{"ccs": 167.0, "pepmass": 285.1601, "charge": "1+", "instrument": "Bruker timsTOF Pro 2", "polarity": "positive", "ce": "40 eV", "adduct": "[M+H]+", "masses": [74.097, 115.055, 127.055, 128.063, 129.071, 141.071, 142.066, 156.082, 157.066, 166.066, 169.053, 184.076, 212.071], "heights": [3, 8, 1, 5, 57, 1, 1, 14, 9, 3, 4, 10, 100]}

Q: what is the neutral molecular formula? C17H20N2O2. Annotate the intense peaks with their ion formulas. 212.071 C13H10NO2+; 184.076 C12H10NO+; 169.053 C11H7NO+; 166.066 C12H8N+; 156.082 C11H10N+. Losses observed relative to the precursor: C4H11N (diethylamine) to 212.071. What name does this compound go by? N,N-diethyl-6-methyl-2-oxo-5-phenyl-1,2-dihydropyridine-3-carboxamide. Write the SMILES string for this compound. CCN(CC)C(=O)c1cc(-c2ccccc2)c(C)[nH]c1=O.
